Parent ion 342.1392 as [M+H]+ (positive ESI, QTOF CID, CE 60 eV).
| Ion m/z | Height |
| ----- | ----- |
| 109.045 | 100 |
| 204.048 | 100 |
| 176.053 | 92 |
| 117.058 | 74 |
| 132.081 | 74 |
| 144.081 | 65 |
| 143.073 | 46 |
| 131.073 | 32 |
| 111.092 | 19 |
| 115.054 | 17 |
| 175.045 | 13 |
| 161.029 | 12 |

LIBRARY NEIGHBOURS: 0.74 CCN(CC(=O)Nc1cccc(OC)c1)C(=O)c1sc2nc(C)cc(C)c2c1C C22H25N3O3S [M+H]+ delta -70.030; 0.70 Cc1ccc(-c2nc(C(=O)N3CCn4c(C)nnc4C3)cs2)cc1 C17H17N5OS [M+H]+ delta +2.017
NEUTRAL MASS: 341.1310
CANDIDATE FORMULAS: C12H22F2N3O4P (+1.0 ppm), C17H25ClNO2P (+2.3 ppm), C17H19N5OS (+2.6 ppm), C9H15F4N9O (-4.8 ppm); 55 CHNOPSFCl formulas within 10 ppm
FORMULA: C17H19N5OS
FRAGMENTS: 204.048 C11H10NOS+, 176.053 C10H10NS+, 175.045 C10H9NS+, 161.029 C9H7NS+
NAME: 3,4,6-trimethyl-N-{2-[(pyrazin-2-yl)amino]ethyl}thieno[2,3-b]pyridine-2-carboxamide
SMILES: Cc1cc(C)c2c(C)c(C(=O)NCCNc3cnccn3)sc2n1
